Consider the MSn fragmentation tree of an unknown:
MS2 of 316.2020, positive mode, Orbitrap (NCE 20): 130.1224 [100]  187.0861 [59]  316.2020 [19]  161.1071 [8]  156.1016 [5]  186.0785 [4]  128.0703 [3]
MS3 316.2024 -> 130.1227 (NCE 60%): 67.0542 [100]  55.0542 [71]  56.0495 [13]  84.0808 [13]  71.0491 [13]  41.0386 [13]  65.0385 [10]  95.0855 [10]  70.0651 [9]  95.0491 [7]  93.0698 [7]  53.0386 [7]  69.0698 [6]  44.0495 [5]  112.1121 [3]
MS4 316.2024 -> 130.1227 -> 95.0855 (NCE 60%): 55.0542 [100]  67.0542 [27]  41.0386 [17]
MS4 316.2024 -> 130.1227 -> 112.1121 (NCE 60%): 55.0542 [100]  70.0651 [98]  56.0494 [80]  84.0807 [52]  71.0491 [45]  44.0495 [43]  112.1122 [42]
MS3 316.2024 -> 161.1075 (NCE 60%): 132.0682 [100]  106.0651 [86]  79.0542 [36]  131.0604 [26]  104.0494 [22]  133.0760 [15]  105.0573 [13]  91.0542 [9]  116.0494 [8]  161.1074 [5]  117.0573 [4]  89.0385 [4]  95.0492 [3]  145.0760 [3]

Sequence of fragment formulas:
C18H26N3O2+ -(C11H10N2O)-> C7H16NO+ -(H5NO)-> C7H11+
C18H26N3O2+ -(C11H10N2O)-> C7H16NO+ -(H2O)-> C7H14N+
C18H26N3O2+ -(C8H13NO2)-> C10H13N2+
1. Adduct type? [M+H]+
2. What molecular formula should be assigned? C18H25N3O2
3. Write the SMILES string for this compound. N1(C(=O)Nc2cn(CC)c3ccccc23)CCCCC1CCO
